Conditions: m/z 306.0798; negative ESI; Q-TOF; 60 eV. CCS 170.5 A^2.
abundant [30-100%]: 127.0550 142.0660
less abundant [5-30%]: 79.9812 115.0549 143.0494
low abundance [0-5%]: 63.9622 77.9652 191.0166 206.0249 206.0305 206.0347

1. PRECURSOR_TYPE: [M-H]-
2. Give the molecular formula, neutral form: C15H17NO4S
3. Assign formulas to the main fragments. 127.0550 C10H7-; 79.9812 H2NO2S-
4. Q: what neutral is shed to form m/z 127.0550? C5H9NO4S
5. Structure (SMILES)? CC(C)C(NS(=O)(=O)c1ccc2ccccc2c1)C(=O)O
